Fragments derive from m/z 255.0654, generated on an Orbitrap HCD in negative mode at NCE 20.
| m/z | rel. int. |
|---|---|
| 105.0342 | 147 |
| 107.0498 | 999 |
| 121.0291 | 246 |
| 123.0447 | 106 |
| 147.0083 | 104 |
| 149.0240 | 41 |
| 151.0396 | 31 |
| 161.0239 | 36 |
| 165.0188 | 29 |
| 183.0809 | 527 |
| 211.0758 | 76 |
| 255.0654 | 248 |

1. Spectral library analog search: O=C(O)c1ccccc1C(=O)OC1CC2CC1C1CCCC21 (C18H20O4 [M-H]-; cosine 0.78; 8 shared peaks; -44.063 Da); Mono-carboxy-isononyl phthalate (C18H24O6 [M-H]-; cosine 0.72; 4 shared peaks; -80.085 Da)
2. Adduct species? [M-H]-
3. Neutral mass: 256.0736
4. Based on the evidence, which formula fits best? C15H12O4
5. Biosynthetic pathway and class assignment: Shikimates and Phenylpropanoids; Phenolic acids (C6-C1)
6. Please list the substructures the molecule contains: carboxylic acid; ester; benzene ring
7. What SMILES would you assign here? O=C(O)c1ccccc1C(=O)OCc1ccccc1
8. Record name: Monobenzyl phthalate
9. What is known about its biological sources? Nicotiana tabacum
